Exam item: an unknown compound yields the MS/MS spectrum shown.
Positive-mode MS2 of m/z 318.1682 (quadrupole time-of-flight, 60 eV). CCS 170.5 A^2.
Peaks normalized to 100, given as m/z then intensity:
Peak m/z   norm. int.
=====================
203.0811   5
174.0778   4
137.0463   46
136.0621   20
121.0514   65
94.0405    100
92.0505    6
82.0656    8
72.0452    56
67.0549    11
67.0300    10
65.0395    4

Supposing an [M+H]+ ion, M works out to 318.1682 - 1.0073 = 317.1609 Da.
Of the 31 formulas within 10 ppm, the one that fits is C14H19N7O2 (+2.8 ppm, RDBE 9).
Assigned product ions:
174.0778 C8H8N5+, loss of C6H12N2O2
136.0621 C5H6N5+, loss of C9H14N2O2
121.0514 C5H5N4+, loss of C9H15N3O2
94.0405 C4H4N3+, loss of C10H16N4O2
92.0505 C6H6N+, loss of C8H14N6O2
82.0656 C5H8N+, loss of C9H12N6O2
72.0452 C3H6NO+, loss of C11H14N6O
67.0549 C5H7+, loss of C9H13N7O2
67.0300 C3H3N2+, loss of C11H17N5O2
It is 4-[3-(4-aminopyrimidin-2-yl)-1,2,4-oxadiazol-5-yl]-N,N-dimethylpiperidine-1-carboxamide, C14H19N7O2; SMILES string CN(C)C(=O)N1CCC(c2nc(-c3nccc(N)n3)no2)CC1.
